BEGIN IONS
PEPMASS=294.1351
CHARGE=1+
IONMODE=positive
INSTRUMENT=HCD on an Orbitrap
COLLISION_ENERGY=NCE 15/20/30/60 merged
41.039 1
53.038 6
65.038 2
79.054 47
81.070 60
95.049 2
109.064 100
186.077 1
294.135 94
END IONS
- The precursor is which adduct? [M+H]+
- What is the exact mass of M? 293.1277
- State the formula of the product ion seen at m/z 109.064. C7H9O+
- Loss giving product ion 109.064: C9H7N5
- Molecular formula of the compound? C16H15N5O
- Unsaturation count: 12
- functional_groups: amide; nitrile; pyridine; pyrazole
- Canonical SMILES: CC1=C(C(=O)Nc2cnn(-c3ncccc3C#N)c2)CCC1
